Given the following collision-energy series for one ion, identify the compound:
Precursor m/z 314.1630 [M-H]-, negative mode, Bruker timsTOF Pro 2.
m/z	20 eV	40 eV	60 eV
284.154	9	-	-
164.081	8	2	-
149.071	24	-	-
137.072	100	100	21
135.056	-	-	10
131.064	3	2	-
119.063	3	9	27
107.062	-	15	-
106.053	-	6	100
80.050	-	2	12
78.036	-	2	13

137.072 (C7H9N2O-) dominates at low energy and 106.053 (C6H6N2-) at high energy.
Fragments	149.071 C8H9N2O-, 137.072 C7H9N2O-, 135.056 C7H7N2O-, 119.063 C7H7N2-, 107.062 C6H7N2-, 106.053 C6H6N2-, 80.050 C5H6N-, 78.036 C5H4N-
Formula	C16H21N5O2
Smiles	CN(C)c1ccncc1C(=O)NCC1CCOC1c1cn[nH]c1
